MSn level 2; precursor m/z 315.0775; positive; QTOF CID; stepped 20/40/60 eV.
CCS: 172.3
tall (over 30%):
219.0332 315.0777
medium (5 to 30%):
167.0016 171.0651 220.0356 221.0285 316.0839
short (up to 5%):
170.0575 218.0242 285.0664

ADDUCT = [M+Na]+
CANDIDATE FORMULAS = C14H16N2O3S (+0.4 ppm), C14H14ClFN4 (-2.8 ppm), C11H17FN2O4S (-3.5 ppm), C8H19Cl2FN4O2 (+4.7 ppm), C19H13FO2 (-5.7 ppm); 47 CHNOPSFCl formulas within 10 ppm
FORMULA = C14H16N2O3S
FRAGMENTS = 219.0332 C9H10NNaO2S+, 171.0651 C9H10NNaO+, 167.0016 C5H6NNaO2S+
SMILES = Cc1ccc(NC(=O)CS(=O)Cc2cc(C)on2)cc1
NAME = 2-[(5-methyl-1,2-oxazol-3-yl)methanesulfinyl]-N-(4-methylphenyl)acetamide
